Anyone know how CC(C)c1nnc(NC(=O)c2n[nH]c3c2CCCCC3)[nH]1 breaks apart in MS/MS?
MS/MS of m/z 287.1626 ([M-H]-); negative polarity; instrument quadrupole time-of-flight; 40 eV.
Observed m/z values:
151.062 (100, C6H7N4O-), 125.083 (31, C5H9N4-), 135.093 (17, C8H11N2-), 244.156 (17), 136.039 (14, C5H4N4O-), 135.031 (11, C5H3N4O-), 228.126 (3), 269.151 (3, C14H17N6-), 287.162 (3, C14H19N6O-), 110.059 (2)
CCS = 187.7
